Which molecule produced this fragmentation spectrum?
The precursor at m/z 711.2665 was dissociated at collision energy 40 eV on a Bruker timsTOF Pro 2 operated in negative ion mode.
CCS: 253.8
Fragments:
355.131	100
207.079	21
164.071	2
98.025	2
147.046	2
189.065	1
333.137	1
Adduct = [2M-H]-
Formula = C19H20N2O5
Smiles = O=C(O)CC(NC(=O)C1CC(=O)N(Cc2ccco2)C1)c1ccccc1
